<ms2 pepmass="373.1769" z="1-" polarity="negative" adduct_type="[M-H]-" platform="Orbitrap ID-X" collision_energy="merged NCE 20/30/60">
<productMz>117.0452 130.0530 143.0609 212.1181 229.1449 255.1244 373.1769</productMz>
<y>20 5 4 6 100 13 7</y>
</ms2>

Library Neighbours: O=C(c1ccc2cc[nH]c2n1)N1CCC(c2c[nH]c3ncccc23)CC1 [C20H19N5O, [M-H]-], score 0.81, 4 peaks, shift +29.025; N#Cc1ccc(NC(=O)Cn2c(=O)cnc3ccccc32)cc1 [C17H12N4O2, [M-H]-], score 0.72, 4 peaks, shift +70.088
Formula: C21H22N6O
Class: Benzene and substituted derivatives / N-phenylureas
Smiles: c1(C2CC(NC(=O)Nc3ccc(C#N)cc3)CCN2C)nc2ccccc2[nH]1
Name: Glasdegib
